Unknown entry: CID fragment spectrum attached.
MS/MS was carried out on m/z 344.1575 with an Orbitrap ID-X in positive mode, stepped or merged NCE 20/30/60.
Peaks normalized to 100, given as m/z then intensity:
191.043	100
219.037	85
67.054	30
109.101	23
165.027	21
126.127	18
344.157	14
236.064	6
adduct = [M+H]+
formula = C16H20F3N3O2
groups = amide; trifluoromethyl
smiles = n1(C(C)C(=O)NCCC2=CCCCC2)nc(C(F)(F)F)ccc1=O
